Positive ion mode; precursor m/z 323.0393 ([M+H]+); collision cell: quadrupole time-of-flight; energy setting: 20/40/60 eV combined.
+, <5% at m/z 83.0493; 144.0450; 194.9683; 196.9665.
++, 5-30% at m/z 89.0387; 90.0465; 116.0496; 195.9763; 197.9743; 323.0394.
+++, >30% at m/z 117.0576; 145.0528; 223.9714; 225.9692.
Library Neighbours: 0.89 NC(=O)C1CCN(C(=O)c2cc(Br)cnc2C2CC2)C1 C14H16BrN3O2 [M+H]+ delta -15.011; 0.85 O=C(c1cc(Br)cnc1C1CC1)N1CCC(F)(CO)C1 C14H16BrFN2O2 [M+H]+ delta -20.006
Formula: C14H15BrN2O2
Fragments: 223.9714 C9H7BrNO+, 145.0528 C9H7NO+, 117.0576 C8H7N+
Smiles: O=C(NC1C2COCC21)c1cc(Br)cnc1C1CC1
